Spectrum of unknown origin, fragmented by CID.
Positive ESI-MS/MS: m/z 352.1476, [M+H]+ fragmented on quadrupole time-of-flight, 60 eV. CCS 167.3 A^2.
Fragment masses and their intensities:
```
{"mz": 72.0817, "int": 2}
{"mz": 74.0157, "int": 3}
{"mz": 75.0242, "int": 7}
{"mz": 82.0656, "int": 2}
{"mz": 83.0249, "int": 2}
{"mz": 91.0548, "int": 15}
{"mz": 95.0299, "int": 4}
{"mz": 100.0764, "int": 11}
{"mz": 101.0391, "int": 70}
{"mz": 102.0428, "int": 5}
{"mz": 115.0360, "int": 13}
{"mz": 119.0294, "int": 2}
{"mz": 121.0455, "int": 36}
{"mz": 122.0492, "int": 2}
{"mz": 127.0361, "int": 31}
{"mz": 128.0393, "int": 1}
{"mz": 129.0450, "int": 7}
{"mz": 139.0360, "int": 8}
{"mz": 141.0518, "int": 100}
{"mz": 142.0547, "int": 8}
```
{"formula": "C17H19F2N3O3", "smiles": "Cc1noc(C2CN(C(=O)CCc3cccc(F)c3F)CC(C)O2)n1"}
